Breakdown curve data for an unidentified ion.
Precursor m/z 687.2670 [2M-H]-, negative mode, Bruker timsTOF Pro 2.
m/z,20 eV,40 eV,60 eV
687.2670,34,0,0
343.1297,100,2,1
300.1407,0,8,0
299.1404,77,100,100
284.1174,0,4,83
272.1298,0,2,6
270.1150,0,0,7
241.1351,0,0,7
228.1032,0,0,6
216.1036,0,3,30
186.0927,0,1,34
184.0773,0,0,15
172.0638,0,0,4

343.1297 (C18H19N2O5-) rules the low-energy spectrum, and 299.1404 (C17H19N2O3-) rules the high-energy one.
{"fragments": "343.1297 C18H19N2O5-, 299.1404 C17H19N2O3-, 216.1036 C13H14NO2-, 186.0927 C12H12NO-, 184.0773 C12H10NO-", "formula": "C18H20N2O5", "smiles": "Cc1cc(C2(NC(=O)c3cccc(CC(=O)O)c3)CCOCC2)on1"}
